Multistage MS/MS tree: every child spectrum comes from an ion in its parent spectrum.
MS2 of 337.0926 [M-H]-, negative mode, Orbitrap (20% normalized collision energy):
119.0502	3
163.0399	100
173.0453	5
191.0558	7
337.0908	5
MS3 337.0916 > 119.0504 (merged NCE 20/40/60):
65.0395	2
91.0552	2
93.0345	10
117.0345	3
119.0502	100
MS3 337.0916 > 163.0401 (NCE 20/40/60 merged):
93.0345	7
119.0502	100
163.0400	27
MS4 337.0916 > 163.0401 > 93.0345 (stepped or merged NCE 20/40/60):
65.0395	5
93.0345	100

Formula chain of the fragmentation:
C16H17O8- -(C8H10O7)-> C8H7O-
C16H17O8- -(C7H10O5)-> C9H7O3- -(C3H2O2)-> C6H5O-
{"formula": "C16H18O8", "class": "Organic oxygen compounds > Organooxygen compounds > Alcohols and polyols", "np_class": "Shikimates and Phenylpropanoids; Phenylpropanoids (C6-C3)", "name": "3-p-coumaroylquinic acid", "smiles": "O=C(C=Cc1ccc(O)cc1)OC1CC(O)(C(=O)O)CC(O)C1O", "reported_from": "Prunus avium, Hypericum perforatum, Prunus domestica and others"}
